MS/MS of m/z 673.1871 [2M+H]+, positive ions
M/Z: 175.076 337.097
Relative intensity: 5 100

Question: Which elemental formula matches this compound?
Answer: C14H16N4O4S
Question: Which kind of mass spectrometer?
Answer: Bruker timsTOF Pro 2
Question: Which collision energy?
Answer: 20 eV
Question: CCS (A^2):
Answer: 273.6
